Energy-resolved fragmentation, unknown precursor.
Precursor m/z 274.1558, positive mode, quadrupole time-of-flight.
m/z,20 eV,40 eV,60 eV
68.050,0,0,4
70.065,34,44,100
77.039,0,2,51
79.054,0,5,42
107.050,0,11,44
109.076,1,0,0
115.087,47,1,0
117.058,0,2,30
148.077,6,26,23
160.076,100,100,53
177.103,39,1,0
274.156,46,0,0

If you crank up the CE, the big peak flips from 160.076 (C10H10NO+) to 70.065 (C4H8N+).
Precursor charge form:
[M+H]+
Which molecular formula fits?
C15H19N3O2
Canonical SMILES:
Cc1cccc2oc(CCNC(=O)C3CCCN3)nc12
Q: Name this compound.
N-[2-(4-methyl-1,3-benzoxazol-2-yl)ethyl]pyrrolidine-2-carboxamide
